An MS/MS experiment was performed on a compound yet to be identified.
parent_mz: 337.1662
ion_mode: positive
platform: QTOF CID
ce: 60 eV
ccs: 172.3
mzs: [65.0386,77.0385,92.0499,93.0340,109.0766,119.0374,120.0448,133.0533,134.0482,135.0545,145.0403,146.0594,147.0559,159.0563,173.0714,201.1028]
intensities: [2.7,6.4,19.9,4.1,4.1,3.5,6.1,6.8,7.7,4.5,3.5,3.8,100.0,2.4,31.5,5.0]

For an [M+H]+ ion, the uncharged species has mass 337.1662 - 1.0073 = 336.1589 Da.
Formula: C19H20N4O2, +0.9 ppm, RDBE 12 (one of 44 candidates at 10 ppm).
Reading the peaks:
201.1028 C12H13N2O+, loss of C7H8N2O
173.0714 C10H9N2O+, loss of C9H12N2O
147.0559 C8H7N2O+, loss of C11H14N2O
134.0482 C7H6N2O+, loss of C12H15N2O
120.0448 C7H6NO+, loss of C12H15N3O
92.0499 C6H6N+, loss of C13H15N3O2
77.0385 C6H5+, loss of C13H16N4O2; phenyl
The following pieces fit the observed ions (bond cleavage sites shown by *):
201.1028 *C1CCN(c2nc3ccccc3o2)CC1
134.0482 *C(=O)NCc1ccccn1
120.0448 *c1nc2ccccc2o1
92.0499 *Cc1ccccn1
We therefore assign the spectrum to N1(c2nc3ccccc3o2)CCC(C(=O)NCc2ccccn2)CC1, a compound of formula C19H20N4O2.
